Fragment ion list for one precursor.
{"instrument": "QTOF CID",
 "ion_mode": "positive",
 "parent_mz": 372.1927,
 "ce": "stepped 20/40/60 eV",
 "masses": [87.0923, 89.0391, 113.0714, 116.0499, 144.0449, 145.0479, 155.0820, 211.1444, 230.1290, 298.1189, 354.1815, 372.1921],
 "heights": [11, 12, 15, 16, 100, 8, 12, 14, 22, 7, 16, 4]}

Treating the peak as [M+H]+ leaves a neutral of 372.1927 - 1.0073 = 371.1854 Da.
Considering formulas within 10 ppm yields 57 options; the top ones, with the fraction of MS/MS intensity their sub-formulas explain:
C13H25N9O2S +0.6 ppm, 87%
C20H25N3O4 +2.5 ppm, 97%
C14H26N7O3P +5.3 ppm, 97%
Tied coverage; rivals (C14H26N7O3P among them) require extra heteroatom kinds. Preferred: C20H25N3O4, +2.5 ppm, RDBE 10.
Fragment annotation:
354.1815 C20H24N3O3+, loss of water (H2O)
230.1290 C13H16N3O+, loss of C7H10O3
144.0449 C9H6NO+, loss of C11H20N2O3
116.0499 C8H6N+, loss of C12H20N2O4
113.0714 C5H9N2O+, loss of C15H17NO3
Spectrum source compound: CC(C)(C)C(C(=O)O)C(=O)N1CCN(C(=O)c2cc3ccccc3[nH]2)CC1, C20H25N3O4.
